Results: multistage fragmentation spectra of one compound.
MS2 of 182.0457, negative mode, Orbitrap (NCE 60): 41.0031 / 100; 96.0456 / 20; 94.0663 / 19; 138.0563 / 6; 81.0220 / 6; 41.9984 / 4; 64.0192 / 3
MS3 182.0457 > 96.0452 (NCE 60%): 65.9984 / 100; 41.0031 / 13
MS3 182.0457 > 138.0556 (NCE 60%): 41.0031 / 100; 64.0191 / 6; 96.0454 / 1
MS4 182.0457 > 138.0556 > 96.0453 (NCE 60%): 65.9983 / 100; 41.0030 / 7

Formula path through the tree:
C8H8NO4- -(C3H2O3)-> C5H6NO-
C8H8NO4- -(CO2)-> C7H8NO2- -(C2H2O)-> C5H6NO-
{"adduct": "[M-H]-", "formula": "C8H9NO4", "smiles": "Cc1cc(O)cc(=O)n1CC(=O)O"}
